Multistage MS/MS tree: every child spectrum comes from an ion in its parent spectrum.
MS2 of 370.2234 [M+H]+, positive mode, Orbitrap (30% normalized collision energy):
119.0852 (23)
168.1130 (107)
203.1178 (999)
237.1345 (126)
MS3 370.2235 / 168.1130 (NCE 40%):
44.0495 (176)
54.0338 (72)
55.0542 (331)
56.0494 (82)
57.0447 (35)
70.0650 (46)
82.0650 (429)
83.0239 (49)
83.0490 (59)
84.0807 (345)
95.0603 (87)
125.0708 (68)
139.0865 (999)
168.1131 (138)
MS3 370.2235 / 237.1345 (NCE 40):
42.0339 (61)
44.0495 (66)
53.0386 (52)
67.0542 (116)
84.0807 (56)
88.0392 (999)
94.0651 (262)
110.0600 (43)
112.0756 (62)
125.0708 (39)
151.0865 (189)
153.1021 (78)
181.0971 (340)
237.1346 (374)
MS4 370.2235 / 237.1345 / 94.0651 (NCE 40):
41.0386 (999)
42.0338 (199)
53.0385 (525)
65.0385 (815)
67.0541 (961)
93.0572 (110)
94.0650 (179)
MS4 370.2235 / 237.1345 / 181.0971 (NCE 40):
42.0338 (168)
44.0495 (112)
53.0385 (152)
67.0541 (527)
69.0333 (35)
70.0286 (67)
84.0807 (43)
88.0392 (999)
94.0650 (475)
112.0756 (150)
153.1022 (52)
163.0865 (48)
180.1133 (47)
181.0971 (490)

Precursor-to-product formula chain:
C20H28N5O2+, minus C12H14N2O gives C8H14N3O+
C20H28N5O2+, minus C9H11N gives C11H17N4O2+, minus C5H9N3O2 gives C6H8N+
C20H28N5O2+, minus C9H11N gives C11H17N4O2+, minus C2H4N2 gives C9H13N2O2+
Q: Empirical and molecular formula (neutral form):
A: C20H27N5O2
Q: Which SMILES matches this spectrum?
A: Cc1noc(C2CCCN(C(=O)NCCN3CCc4ccccc4C3)C2)n1
